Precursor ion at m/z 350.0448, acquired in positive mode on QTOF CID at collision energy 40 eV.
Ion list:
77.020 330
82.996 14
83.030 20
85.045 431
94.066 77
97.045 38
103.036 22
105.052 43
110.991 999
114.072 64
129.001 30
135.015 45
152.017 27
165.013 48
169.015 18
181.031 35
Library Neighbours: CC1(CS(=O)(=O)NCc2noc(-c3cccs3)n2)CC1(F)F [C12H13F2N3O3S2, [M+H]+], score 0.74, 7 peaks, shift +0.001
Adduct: [M+H]+
Candidate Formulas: C13H9FN5O4P (-0.3 ppm), C12H13F2N3O3S2 (+2.5 ppm), C12H14ClFN3O4P (-5.5 ppm); 117 CHNOPSFCl formulas within 10 ppm
Formula: C12H13F2N3O3S2
Fragments: 135.015 C4H6FNOS+, 105.052 C5H7F2+, 85.045 C5H6F+, 77.020 C3H3F2+
Rdbe: 7
Groups: sulfonamide; thiophene
Smiles: O=S(=O)(CCC1CC1(F)F)NCc1noc(-c2cccs2)n1
Name: 2-(2,2-difluorocyclopropyl)-N-{[5-(thiophen-2-yl)-1,2,4-oxadiazol-3-yl]methyl}ethane-1-sulfonamide
